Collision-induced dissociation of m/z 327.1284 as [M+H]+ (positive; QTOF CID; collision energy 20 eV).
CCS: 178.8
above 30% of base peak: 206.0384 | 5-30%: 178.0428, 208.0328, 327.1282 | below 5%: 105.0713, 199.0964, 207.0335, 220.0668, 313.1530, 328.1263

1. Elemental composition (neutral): C17H18N4OS
2. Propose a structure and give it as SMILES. Cc1cccc(CNC(=O)CSc2nnc(C)c(C)c2C#N)c1
3. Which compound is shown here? 2-[(4-cyano-5,6-dimethylpyridazin-3-yl)sulfanyl]-N-[(3-methylphenyl)methyl]acetamide
